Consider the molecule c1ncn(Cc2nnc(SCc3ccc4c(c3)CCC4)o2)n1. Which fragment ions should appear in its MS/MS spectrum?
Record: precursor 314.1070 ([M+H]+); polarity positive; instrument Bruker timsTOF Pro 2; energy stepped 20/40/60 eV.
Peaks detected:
| m/z | rel. int. | ion |
|---|---|---|
| 91.0546 | 18 | C7H7+ |
| 115.0547 | 6 | C9H7+ |
| 116.0622 | 10 | C9H8+ |
| 129.0702 | 5 | C10H9+ |
| 131.0859 | 100 | C10H11+ |
| 200.1187 | 3 |  |
| 314.1073 | 6 | C15H16N5OS+ |
CCS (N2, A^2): 180.8
